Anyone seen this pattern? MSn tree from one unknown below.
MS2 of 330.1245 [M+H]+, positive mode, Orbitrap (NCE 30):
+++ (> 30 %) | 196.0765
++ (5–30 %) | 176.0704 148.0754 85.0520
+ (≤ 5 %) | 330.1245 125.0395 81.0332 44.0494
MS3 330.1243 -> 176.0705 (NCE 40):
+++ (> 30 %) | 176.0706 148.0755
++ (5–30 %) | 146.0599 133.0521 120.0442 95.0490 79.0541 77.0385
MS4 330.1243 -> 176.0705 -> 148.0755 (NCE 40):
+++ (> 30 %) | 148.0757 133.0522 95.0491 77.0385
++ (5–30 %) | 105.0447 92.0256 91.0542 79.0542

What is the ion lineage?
C17H17FN3O3+ -(C7H7FN2O)-> C10H10NO2+ -(CO)-> C9H10NO+
- Identify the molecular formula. C17H16FN3O3
- Which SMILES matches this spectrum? O=C(COc1ccccc1F)NCCn1cc(-c2ccoc2)cn1
